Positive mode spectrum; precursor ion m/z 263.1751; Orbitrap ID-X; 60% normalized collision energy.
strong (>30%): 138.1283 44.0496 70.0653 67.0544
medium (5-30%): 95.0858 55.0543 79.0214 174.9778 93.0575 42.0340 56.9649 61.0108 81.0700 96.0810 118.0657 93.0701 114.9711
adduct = [M+H-H2O]+
formula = C15H24N2O3
precursor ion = C15H23N2O2+
smiles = CC(C)(O)C1CCN(Cc2noc3c2COCC3)CC1
